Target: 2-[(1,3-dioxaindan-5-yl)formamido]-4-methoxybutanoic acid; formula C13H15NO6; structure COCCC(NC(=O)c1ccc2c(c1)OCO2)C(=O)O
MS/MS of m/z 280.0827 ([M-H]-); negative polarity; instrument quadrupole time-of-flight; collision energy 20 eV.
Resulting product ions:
# BIG PEAKS [over 30%]
236.093 280.083
# MID-SIZE PEAKS [5 to 30%]
91.019 121.029 204.067 206.082
Collision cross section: 170.3
